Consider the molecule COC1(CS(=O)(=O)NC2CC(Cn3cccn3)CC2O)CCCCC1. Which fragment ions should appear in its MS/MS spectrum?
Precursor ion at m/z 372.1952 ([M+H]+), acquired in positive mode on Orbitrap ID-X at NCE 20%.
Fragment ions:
Ion at 372.1954, int. 7.4 | Ion at 340.1693, int. 98.0 | Ion at 322.1587, int. 20.9 | Ion at 276.2076, int. 51.5 | Ion at 258.1968, int. 9.1 | Ion at 244.0754, int. 65.6 | Ion at 228.0805, int. 14.9 | Ion at 182.1290, int. 100.0 |
Ion at 165.1024, int. 5.3 | Ion at 164.1184, int. 45.7 | Ion at 114.0914, int. 31.3 | Ion at 95.0855, int. 51.7
